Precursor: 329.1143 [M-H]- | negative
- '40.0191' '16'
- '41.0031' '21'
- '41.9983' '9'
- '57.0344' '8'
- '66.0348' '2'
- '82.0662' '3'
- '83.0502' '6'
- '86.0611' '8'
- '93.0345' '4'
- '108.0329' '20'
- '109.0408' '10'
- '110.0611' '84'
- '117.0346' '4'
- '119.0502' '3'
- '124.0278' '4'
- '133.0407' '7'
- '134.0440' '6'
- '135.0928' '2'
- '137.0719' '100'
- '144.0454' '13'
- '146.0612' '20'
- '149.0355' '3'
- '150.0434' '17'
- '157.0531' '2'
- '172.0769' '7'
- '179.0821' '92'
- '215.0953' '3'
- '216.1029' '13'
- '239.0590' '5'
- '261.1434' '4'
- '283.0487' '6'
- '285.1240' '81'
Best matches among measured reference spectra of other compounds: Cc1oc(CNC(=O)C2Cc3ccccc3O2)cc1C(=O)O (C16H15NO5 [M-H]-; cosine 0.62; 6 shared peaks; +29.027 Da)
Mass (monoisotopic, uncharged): 330.1216
Possible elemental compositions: C17H18N2O5 (0.0 ppm), C18H19FN2OS (+4.1 ppm), C10H15FN8O4 (+4.7 ppm); 33 CHNOPSFCl formulas within 5 ppm
Proposed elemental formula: C17H18N2O5
Fragment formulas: 179.0821 C9H11N2O2-, 137.0719 C7H9N2O-, 110.0611 C6H8NO-
Substructure-indicative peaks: 41.9983 = cyanate
Structural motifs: carboxylic acid; amide; benzene ring
Inferred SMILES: CCCc1nc(C(=O)N2CCOc3ccccc3C2C(=O)O)co1
Which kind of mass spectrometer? Orbitrap ID-X, MSn scans merged into one pseudo-MS2
CE: NCE 15/20/40/60 merged
